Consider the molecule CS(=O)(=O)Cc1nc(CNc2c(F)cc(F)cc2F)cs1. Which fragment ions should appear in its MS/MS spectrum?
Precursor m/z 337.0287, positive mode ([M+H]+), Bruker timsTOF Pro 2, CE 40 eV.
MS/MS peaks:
111.014|1.00 190.000|0.23 110.006|0.16 126.001|0.07 84.003|0.04 70.996|0.02
